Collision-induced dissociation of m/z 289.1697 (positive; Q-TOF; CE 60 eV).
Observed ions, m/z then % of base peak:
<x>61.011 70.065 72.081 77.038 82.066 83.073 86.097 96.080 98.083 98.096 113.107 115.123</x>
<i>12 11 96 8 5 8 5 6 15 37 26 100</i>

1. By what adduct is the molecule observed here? [M+H]+
2. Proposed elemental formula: C12H24N4O2S
3. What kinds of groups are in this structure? amide; tertiary amine; urea; thioether; piperazine
4. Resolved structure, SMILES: CSCCC(NC(N)=O)C(=O)N1CCN(C)CC1C
